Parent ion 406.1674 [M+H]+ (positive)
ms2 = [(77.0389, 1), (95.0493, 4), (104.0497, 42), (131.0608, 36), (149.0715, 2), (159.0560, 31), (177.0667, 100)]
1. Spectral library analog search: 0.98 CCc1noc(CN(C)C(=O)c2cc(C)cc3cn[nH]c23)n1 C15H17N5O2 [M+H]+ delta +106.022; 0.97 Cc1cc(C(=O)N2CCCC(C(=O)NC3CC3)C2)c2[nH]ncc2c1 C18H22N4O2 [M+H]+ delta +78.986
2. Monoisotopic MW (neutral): 405.1601
3. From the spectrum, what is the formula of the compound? C22H20FN5O2
4. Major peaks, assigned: 131.0608 C8H7N2+, 95.0493 C6H7O+
5. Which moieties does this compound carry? amide; benzene ring; piperidine; pyrazole; aryl fluoride
6. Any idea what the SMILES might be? Cc1cc(C(=O)N2CCCC(c3nc(-c4cccc(F)c4)no3)C2)c2[nH]ncc2c1
7. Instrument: Orbitrap ID-X
8. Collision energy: NCE 60
